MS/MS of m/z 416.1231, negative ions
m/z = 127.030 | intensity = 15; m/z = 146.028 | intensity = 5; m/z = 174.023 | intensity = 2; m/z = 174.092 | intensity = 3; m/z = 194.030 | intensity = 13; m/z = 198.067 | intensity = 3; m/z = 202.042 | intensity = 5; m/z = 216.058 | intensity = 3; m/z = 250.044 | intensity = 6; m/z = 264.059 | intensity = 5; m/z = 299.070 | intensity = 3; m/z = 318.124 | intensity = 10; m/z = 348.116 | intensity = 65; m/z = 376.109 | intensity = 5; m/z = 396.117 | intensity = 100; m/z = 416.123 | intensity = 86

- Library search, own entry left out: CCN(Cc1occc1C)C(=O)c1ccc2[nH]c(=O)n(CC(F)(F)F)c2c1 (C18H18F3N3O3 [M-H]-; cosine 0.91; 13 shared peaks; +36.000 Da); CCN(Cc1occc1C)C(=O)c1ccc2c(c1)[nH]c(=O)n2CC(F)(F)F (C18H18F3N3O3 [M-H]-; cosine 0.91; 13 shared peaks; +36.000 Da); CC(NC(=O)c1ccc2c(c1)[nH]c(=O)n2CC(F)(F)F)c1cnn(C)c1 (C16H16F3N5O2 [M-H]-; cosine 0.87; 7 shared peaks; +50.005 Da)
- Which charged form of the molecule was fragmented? [M-H]-
- Which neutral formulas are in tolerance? C21H18F3N3O3 (+0.8 ppm), C17H33Cl2NO2S2 (-6.2 ppm), C14H27Cl2FN5O2P (+9.7 ppm); 179 CHNOPSFCl formulas within 10 ppm
- Elemental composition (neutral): C21H18F3N3O3
- Parent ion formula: C21H17F3N3O3-
- In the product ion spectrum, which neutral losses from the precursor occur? FH (hydrogen fluoride) to 396.117
- Unsaturation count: 13
- What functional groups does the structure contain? amide; benzene ring; furan; imidazole; trifluoromethyl
- 2D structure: CCN(Cc1cc2ccccc2o1)C(=O)c1ccc2[nH]c(=O)n(CC(F)(F)F)c2c1
- Which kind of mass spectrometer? Bruker timsTOF Pro 2
- Collision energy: 20/40/60 eV combined
- CCS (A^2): 200.4
